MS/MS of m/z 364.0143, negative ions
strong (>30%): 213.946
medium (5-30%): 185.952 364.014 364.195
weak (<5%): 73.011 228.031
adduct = [M-H]-
formula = C17H13Cl2NO4
fragments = 213.946 C8H2Cl2NO2-; 185.952 C7H2Cl2NO-
smiles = COc1ccc(C(=O)CC2(O)C(=O)Nc3c(Cl)ccc(Cl)c32)cc1
name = YK-4-279
instrument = Orbitrap ID-X
collision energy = merged NCE 15/20/60
